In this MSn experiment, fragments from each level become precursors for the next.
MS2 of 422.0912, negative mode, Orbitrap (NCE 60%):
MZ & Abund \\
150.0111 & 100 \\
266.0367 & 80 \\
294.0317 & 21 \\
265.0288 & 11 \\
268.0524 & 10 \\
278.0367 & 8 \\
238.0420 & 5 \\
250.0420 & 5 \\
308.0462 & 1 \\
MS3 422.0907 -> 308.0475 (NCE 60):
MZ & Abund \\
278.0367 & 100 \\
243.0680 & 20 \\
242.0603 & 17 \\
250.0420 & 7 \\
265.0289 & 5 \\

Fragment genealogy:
C22H17ClN3O4- -(C4H6N2O2)-> C18H11ClNO2-
Precursor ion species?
[M-H]-
From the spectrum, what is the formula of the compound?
C22H18ClN3O4
Suggested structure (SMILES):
CN1CC(=O)N2C(Cc3cc4c(cc3C2c2c[nH]c3ccc(Cl)cc23)OCO4)C1=O
